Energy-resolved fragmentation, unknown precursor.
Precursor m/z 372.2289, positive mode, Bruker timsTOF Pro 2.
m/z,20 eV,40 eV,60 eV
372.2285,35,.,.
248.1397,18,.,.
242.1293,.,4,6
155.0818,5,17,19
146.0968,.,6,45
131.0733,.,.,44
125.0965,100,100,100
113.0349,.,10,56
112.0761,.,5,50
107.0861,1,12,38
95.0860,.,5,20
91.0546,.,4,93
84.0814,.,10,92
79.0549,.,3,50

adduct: [M+H]+
formula: C21H29N3O3
smiles: C=C(C)C1OCCC1CNC(=O)N(C)C1CCCN(c2ccccc2)C1=O
